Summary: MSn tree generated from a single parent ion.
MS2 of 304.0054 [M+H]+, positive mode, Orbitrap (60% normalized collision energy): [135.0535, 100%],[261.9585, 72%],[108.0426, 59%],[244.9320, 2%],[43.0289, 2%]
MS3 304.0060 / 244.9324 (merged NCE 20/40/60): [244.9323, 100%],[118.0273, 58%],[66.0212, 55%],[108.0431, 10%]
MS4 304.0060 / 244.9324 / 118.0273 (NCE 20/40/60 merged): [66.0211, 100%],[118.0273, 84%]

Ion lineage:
C8H11IN5+, minus C3H9N gives C5H2IN4+, minus I gives C5H2N4+
FORMULA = C8H10IN5
SMILES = CC(C)n1nc(I)c2c(N)ncnc21
